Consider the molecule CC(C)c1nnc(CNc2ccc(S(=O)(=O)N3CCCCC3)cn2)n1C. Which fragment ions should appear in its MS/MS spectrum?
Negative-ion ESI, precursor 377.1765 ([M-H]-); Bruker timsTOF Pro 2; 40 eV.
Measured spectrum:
137.0830|0.09 [C6H9N4-] 148.0428|0.03 [C5H10NO2S-] 155.0046|0.08 169.0072|0.03 [C6H5N2O2S-] 214.1097|0.19 [C11H12N5-] 229.1336|1.00 230.1052|0.09 240.0810|0.03 [C10H14N3O2S-] 245.1287|0.39 254.0967|0.03 [C11H16N3O2S-] 275.0852|0.06 278.0724|0.16 [C11H12N5O2S-] 293.0953|0.34 [C12H15N5O2S-] 377.1779|0.69 [C17H25N6O2S-]
Collision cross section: 200.5
